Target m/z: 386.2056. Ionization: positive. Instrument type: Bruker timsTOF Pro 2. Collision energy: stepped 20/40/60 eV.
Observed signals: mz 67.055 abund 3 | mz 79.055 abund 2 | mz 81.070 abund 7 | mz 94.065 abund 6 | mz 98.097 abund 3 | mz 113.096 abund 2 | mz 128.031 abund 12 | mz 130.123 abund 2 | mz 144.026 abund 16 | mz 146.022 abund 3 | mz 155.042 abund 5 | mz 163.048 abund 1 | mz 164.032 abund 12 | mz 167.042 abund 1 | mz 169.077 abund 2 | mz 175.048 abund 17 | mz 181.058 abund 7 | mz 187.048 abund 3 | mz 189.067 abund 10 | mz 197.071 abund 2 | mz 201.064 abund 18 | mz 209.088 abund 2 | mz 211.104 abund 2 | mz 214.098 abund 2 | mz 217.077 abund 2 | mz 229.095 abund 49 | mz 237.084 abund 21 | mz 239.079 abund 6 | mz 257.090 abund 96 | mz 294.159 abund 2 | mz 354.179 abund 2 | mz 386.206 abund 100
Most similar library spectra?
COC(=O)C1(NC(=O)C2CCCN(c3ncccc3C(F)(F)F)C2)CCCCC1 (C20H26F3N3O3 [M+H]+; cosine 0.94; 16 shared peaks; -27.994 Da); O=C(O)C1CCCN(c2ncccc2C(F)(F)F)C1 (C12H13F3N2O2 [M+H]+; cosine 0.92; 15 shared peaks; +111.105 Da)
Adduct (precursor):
[M+H]+
Which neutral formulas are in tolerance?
C19H26F3N3O2 (+1.6 ppm), C17H31F3NO3P (-2.7 ppm), C21H33ClFNS (-6.0 ppm), C14H27N9O2S (-6.5 ppm); 62 CHNOPSFCl formulas within 10 ppm
What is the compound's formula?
C19H26F3N3O2
Main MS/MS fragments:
257.090 C12H12F3N2O+, 237.084 C12H11F2N2O+, 229.095 C11H12F3N2+, 201.064 C9H8F3N2+, 181.058 C9H7F2N2+, 175.048 C7H6F3N2+, 128.031 C6H4F2N+, 81.070 C6H9+
Output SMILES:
COC1CCCCC1NC(=O)C1CCCN(c2ncccc2C(F)(F)F)C1
